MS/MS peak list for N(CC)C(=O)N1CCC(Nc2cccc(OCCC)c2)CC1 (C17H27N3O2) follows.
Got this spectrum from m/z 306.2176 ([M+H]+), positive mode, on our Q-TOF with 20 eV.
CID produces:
BIG PEAKS, over 30%: m/z 84.0813 [C5H10N+] 155.1188 [C8H15N2O+] 233.1291 [C13H17N2O2+] 261.1601 [C15H21N2O2+] 306.2178 [C17H28N3O2+]
MID-SIZE PEAKS, 5 to 30%: m/z 110.0607 [C6H8NO+] 164.1078 [C10H14NO+] 232.1341 [C14H18NO2+]
